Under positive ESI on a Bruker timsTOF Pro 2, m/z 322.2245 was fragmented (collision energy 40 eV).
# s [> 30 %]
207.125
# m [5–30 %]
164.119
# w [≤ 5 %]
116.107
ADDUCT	[M+H]+
NEUTRAL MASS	321.2165
CANDIDATE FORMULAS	C16H27N5O2 (+2.3 ppm), C14H32N3O3P (-2.8 ppm), C15H32ClN3O2 (-3.4 ppm), C11H28ClN9 (+5.0 ppm), C15H31NO6 (+6.5 ppm); 10 CHNOPSFCl formulas within 10 ppm
FORMULA	C16H27N5O2
FRAGMENTS	207.125 C10H15N4O+; 164.119 C9H14N3+; 116.107 C6H14NO+
GROUPS	alcohol; urea; pyrrolidine
NAME	2-(2-hydroxyethyl)-N-[3-(propan-2-yl)-5H,6H,7H,8H-[1,2,4]triazolo[4,3-a]pyridin-6-yl]pyrrolidine-1-carboxamide
SMILES	CC(C)c1nnc2n1CC(NC(=O)N1CCCC1CCO)CC2
